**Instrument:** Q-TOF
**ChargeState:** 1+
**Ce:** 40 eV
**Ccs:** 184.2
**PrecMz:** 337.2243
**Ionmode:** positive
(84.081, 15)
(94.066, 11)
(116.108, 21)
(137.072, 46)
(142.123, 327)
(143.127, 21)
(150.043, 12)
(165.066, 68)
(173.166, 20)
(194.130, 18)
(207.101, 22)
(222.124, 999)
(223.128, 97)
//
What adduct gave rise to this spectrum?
[M+H]+
What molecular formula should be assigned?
C17H28N4O3
Product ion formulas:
222.124 C11H16N3O2+; 165.066 C8H9N2O2+; 142.123 C8H16NO+; 137.072 C7H9N2O+
SMILES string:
COc1ccc(NC(=O)N(C)CCN2CC(C)OC(C)C2)c(C)n1
Name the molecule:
1-{2-[(2R,6S)-2,6-dimethylmorpholin-4-yl]ethyl}-3-(6-methoxy-2-methylpyridin-3-yl)-1-methylurea
